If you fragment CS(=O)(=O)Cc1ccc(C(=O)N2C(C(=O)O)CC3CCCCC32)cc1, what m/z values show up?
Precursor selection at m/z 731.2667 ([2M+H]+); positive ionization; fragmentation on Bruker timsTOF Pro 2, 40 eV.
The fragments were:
above 30% of base peak: 366.1382 [C18H24NO5S+] | 5-30%: 197.0276 [C9H9O3S+] / 320.1326 [C17H22NO3S+] / 124.1125 [C8H14N+]
Collision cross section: 267.2
